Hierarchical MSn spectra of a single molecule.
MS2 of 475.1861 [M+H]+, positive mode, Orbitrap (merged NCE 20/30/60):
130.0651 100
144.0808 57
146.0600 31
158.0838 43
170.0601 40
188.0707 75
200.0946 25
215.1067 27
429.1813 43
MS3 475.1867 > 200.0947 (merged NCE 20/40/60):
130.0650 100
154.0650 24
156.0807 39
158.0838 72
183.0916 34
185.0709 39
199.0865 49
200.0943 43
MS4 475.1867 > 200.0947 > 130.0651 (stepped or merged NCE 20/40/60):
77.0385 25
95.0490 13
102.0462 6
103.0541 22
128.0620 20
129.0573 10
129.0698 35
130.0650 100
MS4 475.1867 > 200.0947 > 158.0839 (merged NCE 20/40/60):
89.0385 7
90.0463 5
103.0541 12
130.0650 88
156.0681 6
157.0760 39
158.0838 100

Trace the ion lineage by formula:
C27H27N2O6+ -(C15H15O5)-> C12H12N2O+ -(C3H4NO)-> C9H8N+
C27H27N2O6+ -(C15H15O5)-> C12H12N2O+ -(C2H2O)-> C10H10N2+
Provide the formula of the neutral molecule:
C27H26N2O6
Output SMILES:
Cc1c(OCC(=O)NC(Cc2c[nH]c3ccccc23)C(=O)O)ccc2c3c(c(=O)oc12)CCCC3
Compound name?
EiM07-17243
